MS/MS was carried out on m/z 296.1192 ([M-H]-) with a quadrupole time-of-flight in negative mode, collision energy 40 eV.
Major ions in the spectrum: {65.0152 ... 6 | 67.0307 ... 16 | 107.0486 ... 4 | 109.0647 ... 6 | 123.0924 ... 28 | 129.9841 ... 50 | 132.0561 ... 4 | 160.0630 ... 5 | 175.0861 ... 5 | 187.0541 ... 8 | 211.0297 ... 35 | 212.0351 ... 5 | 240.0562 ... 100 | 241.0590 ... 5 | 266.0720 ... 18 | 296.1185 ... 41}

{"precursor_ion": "C12H18N5O2S-", "neutral_losses": "C4H8 (butene) to 240.0562", "formula": "C12H19N5O2S", "groups": "aniline nitrogen, sulfonamide, pyrazole", "smiles": "Cc1cc(NS(=O)(=O)c2cnn(C(C)(C)C)c2)n(C)n1"}
